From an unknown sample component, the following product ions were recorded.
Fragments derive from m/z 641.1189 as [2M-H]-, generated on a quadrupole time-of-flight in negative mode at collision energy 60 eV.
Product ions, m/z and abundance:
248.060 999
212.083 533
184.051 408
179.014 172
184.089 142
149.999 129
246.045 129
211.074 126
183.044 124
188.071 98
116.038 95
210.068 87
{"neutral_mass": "321.0629", "precursor_ion": "C26H23Cl2N10O6-", "formula": "C13H12ClN5O3", "smiles": "O=C(O)C1CCCN1C(=O)c1ccc(-n2cnnn2)cc1Cl"}
